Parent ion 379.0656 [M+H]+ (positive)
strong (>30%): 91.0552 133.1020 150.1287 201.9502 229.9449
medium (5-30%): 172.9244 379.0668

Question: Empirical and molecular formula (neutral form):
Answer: C17H19BrN2O3
Question: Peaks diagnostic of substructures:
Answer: 91.0552 = benzyl/tropylium
Question: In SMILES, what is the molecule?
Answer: CCC(CNC(=O)CNC(=O)c1ccc(Br)o1)c1ccccc1
Question: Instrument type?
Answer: Bruker timsTOF Pro 2
Question: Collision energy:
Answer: 20 eV
Question: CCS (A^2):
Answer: 259.2
